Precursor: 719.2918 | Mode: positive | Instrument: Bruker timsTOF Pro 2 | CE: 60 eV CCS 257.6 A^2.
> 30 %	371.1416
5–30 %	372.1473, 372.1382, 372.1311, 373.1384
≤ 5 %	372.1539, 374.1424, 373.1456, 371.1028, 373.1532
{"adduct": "[2M+Na]+", "formula": "C18H24N2O3S", "rdbe": "8"}
